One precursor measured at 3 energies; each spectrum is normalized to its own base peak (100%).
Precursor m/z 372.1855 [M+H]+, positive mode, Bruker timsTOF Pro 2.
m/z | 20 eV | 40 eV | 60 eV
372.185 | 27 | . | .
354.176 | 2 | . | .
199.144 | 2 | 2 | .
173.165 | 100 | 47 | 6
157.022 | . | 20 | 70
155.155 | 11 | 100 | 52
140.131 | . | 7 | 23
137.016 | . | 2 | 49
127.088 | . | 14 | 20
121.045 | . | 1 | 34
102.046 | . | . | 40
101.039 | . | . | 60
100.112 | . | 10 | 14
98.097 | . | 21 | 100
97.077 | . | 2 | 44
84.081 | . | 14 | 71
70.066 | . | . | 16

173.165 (C9H21N2O+) rules the low-energy spectrum, and 98.097 (C6H12N+) rules the high-energy one.
- Main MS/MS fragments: 173.165 C9H21N2O+; 157.022 C8H7ClF+; 155.155 C9H19N2+; 140.131 C8H16N2+; 137.016 C8H6Cl+; 127.088 C6H11N2O+; 121.045 C8H6F+; 100.112 C6H14N+
- Composition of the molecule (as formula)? C18H27ClFN3O2
- Structure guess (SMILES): CC(NC(=O)N1CCN(CC(C)(C)O)C(C)C1)c1c(F)cccc1Cl
